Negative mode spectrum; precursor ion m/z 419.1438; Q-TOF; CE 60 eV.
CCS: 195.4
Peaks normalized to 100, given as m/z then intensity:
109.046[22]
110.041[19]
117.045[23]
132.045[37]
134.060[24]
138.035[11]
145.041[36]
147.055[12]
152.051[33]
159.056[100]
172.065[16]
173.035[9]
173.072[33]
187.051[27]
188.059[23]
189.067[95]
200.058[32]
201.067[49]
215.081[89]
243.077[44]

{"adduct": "[M+HCOO]-", "fragments": "215.081 C12H11N2O2-, 189.067 C10H9N2O2-, 159.056 C9H7N2O-", "formula": "C20H20F2N2O3", "rdbe": "11", "smiles": "CC(=O)Nc1ccc(F)c(C(=O)N2CCC(O)(Cc3ccc(F)cc3)C2)c1"}
